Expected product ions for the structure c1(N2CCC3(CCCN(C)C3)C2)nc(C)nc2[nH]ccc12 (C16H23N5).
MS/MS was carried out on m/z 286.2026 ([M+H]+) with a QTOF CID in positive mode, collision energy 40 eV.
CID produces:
{"masses": [161.083, 286.203, 132.056, 138.128, 134.072, 149.083, 241.145, 124.112, 175.099, 215.129, 110.097, 95.086, 126.128, 79.055, 93.071, 107.061, 187.099], "heights": [100, 52, 27, 17, 16, 11, 8, 7, 6, 5, 5, 4, 3, 2, 2, 2, 2], "label": ["C8H9N4+", "C16H24N5+", "C7H6N3+", "C9H16N+", "C7H8N3+", "C7H9N4+", "C14H17N4+", "C8H14N+", "C9H11N4+", "C12H15N4+", "C7H12N+", "C7H11+", "C8H16N+", "C6H7+", "C7H9+", "", "C10H11N4+"]}
Ion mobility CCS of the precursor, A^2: 170.9
